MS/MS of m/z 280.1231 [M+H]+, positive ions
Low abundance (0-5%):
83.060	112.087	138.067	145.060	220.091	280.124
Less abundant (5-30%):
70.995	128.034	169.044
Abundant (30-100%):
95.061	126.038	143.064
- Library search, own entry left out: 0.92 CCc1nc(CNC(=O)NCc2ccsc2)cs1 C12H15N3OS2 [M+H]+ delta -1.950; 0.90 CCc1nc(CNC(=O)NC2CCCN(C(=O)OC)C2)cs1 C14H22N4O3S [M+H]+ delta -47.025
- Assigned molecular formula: C12H17N5OS
- MS2 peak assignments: 143.064 C6H11N2S+; 126.038 C6H8NS+; 95.061 C5H7N2+
- Degrees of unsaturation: 7
- Report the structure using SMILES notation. CCc1nc(CNC(=O)NCc2ccnn2C)cs1
- MS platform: Bruker timsTOF Pro 2
- Energy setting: 20/40/60 eV combined
- Collision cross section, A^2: 161.5
